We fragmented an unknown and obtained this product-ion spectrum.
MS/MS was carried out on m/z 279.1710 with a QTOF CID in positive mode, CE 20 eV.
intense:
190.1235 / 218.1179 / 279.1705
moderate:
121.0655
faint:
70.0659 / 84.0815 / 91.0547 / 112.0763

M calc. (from [M+H]+): 279.1710 - 1.0073 = 278.1637 Da
At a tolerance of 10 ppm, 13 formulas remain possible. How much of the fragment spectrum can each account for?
C15H22N2O3 +2.4 ppm, 100%
C10H23ClN6O +5.5 ppm, 92%
C9H23N6O2P +6.2 ppm, 92%
C8H19FN8O2 +8.0 ppm, 92%
Going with C15H22N2O3 here - most fragments fit it, +2.4 ppm off, RDBE 6.
MS2 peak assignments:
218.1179 C13H16NO2+, loss of C2H7NO
190.1235 C12H16NO+, loss of C3H7NO2
121.0655 C8H9O+, loss of C7H14N2O2
Product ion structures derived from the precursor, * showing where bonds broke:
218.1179 *Cc1ccccc1OCC(=O)N1CCCC1
121.0655 *COc1ccccc1C*
Formula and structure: C15H22N2O3; O=C(COc1ccccc1CNCCO)N1CCCC1
